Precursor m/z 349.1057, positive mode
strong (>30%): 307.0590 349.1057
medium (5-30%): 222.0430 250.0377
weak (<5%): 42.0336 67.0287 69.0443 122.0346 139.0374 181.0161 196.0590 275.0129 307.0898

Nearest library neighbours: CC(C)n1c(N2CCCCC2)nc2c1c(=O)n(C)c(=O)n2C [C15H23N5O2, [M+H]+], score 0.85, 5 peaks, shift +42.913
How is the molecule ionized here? [M+H]+
Neutral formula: C16H17ClN4O3
Annotate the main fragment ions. 307.0590 C13H12ClN4O3+
Proposed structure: CC(C)n1c(Oc2ccccc2Cl)nc2c1c(=O)n(C)c(=O)n2C
MS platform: Orbitrap ID-X
Collision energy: NCE 20/30/60 merged
